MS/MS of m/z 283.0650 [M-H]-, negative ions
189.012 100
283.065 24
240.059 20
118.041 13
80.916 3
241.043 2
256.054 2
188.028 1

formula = C14H12N4OS
precursor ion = C14H11N4OS-
fragments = 240.059 C13H10N3S-, 189.012 C9H5N2OS-
class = Diazanaphthalenes / Benzodiazines
groups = benzene ring, pyridine, pyrimidine
smiles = Cc1ccc2[nH]c(N)nc(=O)c2c1Sc1ccncc1
name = Nolatrexed
instrument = Orbitrap ID-X
collision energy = NCE 30
